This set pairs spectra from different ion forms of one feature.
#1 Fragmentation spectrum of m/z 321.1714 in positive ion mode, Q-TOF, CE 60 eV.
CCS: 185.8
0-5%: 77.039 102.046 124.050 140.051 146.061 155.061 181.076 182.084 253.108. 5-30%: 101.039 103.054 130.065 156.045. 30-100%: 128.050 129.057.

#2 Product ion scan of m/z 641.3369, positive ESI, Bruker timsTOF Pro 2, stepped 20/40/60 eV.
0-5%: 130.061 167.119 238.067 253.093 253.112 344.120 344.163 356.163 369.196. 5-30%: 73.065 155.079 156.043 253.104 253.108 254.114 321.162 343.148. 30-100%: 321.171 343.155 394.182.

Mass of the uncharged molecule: 320.1641 from 321.1714 as [M+H]+, 320.1648 from 641.3369 as [2M+H]+.
{"formula": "C19H20N4O", "fragments": "from the [M+H]+ precursor, 156.045 C10H6NO+, 130.065 C9H8N+, 129.057 C9H7N+, 128.050 C9H6N+, 77.039 C6H5+", "smiles": "n1cc(C(=O)Nc2cnn(C3CCCC3)c2C)c2ccccc2c1"}
